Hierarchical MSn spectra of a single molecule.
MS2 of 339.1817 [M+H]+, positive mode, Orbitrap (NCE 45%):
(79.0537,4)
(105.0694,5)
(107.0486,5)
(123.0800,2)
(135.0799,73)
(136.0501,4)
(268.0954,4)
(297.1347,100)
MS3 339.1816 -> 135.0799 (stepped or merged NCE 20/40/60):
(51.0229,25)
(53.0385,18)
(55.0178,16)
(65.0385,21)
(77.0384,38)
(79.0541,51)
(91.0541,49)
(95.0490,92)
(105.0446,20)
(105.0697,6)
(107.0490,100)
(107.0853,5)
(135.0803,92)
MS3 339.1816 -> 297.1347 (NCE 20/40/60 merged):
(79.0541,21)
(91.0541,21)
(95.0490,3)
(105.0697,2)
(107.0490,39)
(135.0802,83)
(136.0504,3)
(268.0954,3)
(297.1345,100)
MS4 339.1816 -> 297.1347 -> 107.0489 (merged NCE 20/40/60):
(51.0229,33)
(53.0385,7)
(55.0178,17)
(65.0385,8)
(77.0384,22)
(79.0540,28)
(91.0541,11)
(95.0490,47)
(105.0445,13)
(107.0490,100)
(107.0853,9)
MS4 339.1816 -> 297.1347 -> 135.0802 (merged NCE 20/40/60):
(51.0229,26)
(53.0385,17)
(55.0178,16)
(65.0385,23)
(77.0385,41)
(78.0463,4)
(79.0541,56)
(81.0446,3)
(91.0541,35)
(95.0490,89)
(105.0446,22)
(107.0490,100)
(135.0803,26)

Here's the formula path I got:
C19H23N4O2+ -(C10H12N4O)-> C9H11O+
C19H23N4O2+ -(C3H6)-> C16H17N4O2+ -(C9H10N4O)-> C7H7O+
C19H23N4O2+ -(C3H6)-> C16H17N4O2+ -(C7H6N4O)-> C9H11O+
{"formula": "C19H22N4O2", "smiles": "CCOc1cccc(CNc2nc3ccncc3n(C(C)C)c2=O)c1", "name": "2-{[(3-ETHOXYPHENYL)METHYL]AMINO}-4-(PROPAN-2-YL)-3H,4H-PYRIDO[3,4-B]PYRAZIN-3-ONE"}
